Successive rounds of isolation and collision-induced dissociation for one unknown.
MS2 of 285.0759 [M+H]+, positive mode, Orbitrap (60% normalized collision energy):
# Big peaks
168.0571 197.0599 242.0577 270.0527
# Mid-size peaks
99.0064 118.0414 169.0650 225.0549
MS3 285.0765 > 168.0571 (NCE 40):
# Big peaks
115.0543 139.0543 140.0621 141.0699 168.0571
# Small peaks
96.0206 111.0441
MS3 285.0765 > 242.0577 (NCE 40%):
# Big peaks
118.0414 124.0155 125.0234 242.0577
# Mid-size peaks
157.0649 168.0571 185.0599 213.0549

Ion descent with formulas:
C16H13O5+ -(C2H3O)-> C14H10O4+
FORMULA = C16H12O5
CLASS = Isoflav-2-enes
NAME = Glycitein
SMILES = COc1cc2c(=O)c(-c3ccc(O)cc3)coc2cc1O
